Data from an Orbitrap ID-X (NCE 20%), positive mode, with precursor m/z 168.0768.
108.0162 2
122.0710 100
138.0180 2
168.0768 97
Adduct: [M+H]+
Formula: C7H9N3O2
Fragments: 122.0710 C6H8N3+
Neutral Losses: CH2O2 (formic acid (or H2O + CO)) to 122.0710
Smiles: Cc1cc(NCC(=O)O)ncn1
